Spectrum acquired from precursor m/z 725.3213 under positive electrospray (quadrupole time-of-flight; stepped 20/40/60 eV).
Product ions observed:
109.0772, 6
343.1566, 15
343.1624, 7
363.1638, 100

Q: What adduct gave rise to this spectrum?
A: [2M+H]+
Q: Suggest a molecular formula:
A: C18H20F2N4O2
Q: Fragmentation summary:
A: 343.1566 C18H20FN4O2+
Q: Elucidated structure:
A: Cc1nn(C(F)F)c(C)c1CC(=O)Nc1ccc2c(c1)CCCC(=O)N2
Q: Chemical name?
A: 2-[1-(difluoromethyl)-3,5-dimethyl-1H-pyrazol-4-yl]-N-(2-oxo-2,3,4,5-tetrahydro-1H-1-benzazepin-7-yl)acetamide
